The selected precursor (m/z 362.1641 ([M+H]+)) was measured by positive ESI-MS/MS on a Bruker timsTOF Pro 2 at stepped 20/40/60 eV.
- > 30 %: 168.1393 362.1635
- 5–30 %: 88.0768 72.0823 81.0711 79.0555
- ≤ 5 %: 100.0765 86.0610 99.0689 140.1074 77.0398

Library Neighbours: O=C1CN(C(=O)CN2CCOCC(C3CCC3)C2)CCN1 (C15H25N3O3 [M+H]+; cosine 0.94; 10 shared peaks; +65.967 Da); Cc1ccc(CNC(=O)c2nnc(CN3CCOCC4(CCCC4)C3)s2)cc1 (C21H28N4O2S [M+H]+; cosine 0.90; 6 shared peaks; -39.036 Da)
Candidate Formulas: C10H26ClFN7O2P (+2.8 ppm), C25H19N3 (-3.0 ppm), C19H24ClN3O2 (+3.1 ppm), C11H28ClN5O4S (+4.9 ppm); 68 CHNOPSFCl formulas within 10 ppm
Formula: C19H24ClN3O2
Fragments: 168.1393 C10H18NO+, 88.0768 C4H10NO+, 72.0823 C4H10N+
Smiles: N#Cc1ccc(NC(=O)CCN2CCOCC(C3CCC3)C2)cc1Cl
